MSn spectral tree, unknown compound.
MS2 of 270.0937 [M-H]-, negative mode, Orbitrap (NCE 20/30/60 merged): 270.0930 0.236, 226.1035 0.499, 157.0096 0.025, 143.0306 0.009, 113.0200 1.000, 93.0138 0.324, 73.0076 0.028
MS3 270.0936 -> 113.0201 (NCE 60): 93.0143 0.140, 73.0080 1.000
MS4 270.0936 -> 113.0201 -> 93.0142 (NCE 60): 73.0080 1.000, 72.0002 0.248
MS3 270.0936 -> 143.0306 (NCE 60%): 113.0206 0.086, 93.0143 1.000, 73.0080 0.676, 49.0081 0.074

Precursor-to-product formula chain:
C13H14F2NO3- -(C7H11NO3)-> C6H3F2- -(FH)-> C6H2F-
FORMULA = C13H15F2NO3
NAME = 2-[(3,4-DIFLUOROPHENYL)FORMAMIDO]-4-METHYLPENTANOIC ACID
SMILES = Fc1cc(C(=O)NC(CC(C)C)C(=O)O)ccc1F
